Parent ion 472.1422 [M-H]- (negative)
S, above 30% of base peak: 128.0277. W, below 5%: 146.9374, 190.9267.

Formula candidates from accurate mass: C23H22F3N5OS (-0.5 ppm), C28H19N5O3 (+1.5 ppm), C12H27F4N7O4S2 (-1.5 ppm), C20H29ClN3O6P (+2.6 ppm), C23H20ClN9O (+3.3 ppm); 143 CHNOPSFCl formulas within 5 ppm
What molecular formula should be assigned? C23H22F3N5OS
Write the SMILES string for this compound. CCc1nc2sc(C(c3ccc(F)c(F)c3)N3CCN(c4ccc(F)cc4)CC3)c(O)n2n1
Instrument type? Orbitrap ID-X
Energy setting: NCE 30
